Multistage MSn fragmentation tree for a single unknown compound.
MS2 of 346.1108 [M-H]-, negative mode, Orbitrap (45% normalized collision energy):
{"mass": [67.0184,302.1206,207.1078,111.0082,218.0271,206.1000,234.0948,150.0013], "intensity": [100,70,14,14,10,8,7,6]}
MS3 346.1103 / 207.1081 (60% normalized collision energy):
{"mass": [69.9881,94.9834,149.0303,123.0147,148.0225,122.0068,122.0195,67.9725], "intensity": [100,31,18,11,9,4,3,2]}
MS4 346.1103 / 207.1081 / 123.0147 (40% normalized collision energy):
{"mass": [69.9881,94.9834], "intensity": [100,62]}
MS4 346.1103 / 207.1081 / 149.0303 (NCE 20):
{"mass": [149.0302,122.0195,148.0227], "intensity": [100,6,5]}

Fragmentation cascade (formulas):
C18H20NO4S-, minus C6H3O4 gives C12H17NS-, minus C6H12 gives C6H5NS-
C18H20NO4S-, minus C6H3O4 gives C12H17NS-, minus C4H10 gives C8H7NS-
{"formula": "C18H21NO4S", "name": "CaCCinh-A01", "smiles": "O=C(O)c1c(NC(=O)c2ccco2)sc2c1CCC(C(C)(C)C)C2"}
